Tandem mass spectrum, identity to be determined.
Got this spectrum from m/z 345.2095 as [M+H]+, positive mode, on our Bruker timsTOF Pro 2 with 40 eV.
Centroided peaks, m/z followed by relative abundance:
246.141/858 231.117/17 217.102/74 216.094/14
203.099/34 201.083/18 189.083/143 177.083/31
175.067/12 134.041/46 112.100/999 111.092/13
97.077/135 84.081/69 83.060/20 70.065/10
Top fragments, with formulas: 246.141 C14H17FN3+, 189.083 C11H10FN2+, 112.100 C6H12N2+, 97.077 C5H9N2+, 84.081 C5H10N+
Which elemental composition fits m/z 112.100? C6H12N2+
What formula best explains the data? C19H25FN4O
In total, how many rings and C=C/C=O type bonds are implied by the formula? 9
What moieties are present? amide, tertiary amine, nitrile, benzene ring, piperazine, pyrrolidine, aryl fluoride
Deduced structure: c1(C#N)ccc(F)cc1CN1CCN(C(C)C(=O)N2CCCC2)CC1
